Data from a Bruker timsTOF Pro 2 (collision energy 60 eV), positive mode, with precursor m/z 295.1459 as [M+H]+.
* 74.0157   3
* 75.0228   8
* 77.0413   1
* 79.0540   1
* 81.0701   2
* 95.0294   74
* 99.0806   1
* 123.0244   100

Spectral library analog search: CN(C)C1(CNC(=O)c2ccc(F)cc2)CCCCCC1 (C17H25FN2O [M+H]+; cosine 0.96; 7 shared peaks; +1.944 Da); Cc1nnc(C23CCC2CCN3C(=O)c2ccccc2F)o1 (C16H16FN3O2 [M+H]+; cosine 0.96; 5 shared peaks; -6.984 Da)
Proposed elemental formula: C15H19FN2O3
Double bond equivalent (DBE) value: 7
Enter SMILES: CC1(NC(=O)CNC(=O)c2cccc(F)c2)CCOCC1
